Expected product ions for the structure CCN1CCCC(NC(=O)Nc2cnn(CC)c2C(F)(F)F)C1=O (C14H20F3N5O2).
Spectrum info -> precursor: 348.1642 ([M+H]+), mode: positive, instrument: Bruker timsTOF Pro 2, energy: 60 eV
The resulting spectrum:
**Minor (below 5%)** 132.037, 169.098
**Moderate (5-30%)** 70.066, 125.108, 143.119, 158.017
**Major (above 30% of base peak)** 98.097
Collision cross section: 174.4
